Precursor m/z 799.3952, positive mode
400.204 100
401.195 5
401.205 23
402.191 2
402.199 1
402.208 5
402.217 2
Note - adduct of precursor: [2M+H]+
Predicted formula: C25H25N3O2
Instrument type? Bruker timsTOF Pro 2
Energy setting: 20 eV
Collision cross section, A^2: 268.3
